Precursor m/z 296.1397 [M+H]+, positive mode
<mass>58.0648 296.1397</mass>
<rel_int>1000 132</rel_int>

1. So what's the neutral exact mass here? 295.1321
2. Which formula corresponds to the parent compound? C17H17N3O2
3. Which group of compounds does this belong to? Benzoquinolines
4. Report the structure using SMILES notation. CN(C)CC(=O)Nc1ccc2[nH]c(=O)c3ccccc3c2c1
5. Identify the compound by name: PJ34
6. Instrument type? Orbitrap ID-X
7. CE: 20% (normalized)
